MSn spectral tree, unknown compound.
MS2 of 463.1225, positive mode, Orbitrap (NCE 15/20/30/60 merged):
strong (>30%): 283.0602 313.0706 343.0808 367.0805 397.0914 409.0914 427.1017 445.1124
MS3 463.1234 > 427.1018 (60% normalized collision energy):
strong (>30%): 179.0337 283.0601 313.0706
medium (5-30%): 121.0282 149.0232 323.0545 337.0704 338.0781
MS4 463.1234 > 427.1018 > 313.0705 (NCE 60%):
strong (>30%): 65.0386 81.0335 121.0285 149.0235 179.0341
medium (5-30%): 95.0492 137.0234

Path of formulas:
C22H23O11+ -(H4O2)-> C22H19O9+ -(C5H6O3)-> C17H13O6+
ADDUCT: [M+H]+
FORMULA: C22H22O11
SMILES: COc1cc2oc(-c3ccc(O)c(O)c3)cc(=O)c2c(O)c1C1OC(CO)C(O)C(O)C1O
NAME: Swertiajaponin
